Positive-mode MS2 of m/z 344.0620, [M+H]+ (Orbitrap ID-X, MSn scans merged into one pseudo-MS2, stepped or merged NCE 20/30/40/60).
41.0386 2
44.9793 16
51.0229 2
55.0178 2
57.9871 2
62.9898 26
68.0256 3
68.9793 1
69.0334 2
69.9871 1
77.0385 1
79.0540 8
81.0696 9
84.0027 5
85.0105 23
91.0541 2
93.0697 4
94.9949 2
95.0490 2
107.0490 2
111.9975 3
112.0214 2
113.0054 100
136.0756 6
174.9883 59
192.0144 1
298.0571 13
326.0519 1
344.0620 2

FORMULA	C14H17NO5S2
FRAGMENTS	298.0571 C13H16NO3S2+, 174.9883 C6H7O2S2+, 85.0105 C4H5S+, 81.0696 C6H9+, 62.9898 CH3OS+
SMILES	CS(=O)(=O)c1ccc(CNC(=O)C2(C(=O)O)CC=CCC2)s1
